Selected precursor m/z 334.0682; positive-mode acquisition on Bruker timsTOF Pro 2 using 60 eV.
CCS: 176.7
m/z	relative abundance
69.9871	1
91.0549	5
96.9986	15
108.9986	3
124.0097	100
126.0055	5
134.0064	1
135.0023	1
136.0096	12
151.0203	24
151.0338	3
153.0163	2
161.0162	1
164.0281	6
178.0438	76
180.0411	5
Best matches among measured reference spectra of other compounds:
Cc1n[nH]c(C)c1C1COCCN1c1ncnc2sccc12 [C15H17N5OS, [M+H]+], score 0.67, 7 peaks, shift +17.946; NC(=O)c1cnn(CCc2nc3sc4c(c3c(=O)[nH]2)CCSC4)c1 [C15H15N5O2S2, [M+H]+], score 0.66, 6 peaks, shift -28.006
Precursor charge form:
[M+H]+
Give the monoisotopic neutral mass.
333.0606
Formula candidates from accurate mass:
C15H15N3O2S2 (+1.1 ppm), C11H15N3O7S (-6.4 ppm), C18H8F5N (+9.7 ppm); 86 CHNOPSFCl formulas within 10 ppm
Based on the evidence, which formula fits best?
C15H15N3O2S2
Top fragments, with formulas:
178.0438 C8H8N3S+; 151.0203 C8H7OS+; 136.0096 C6H4N2S+
Which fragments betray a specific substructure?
91.0549 = benzyl/tropylium
Sum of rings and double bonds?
10
What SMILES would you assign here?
c1ccccc1CS(=O)(=O)CCNc1ncnc2sccc12
Any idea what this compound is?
N-(2-phenylmethanesulfonylethyl)thieno[2,3-d]pyrimidin-4-amine
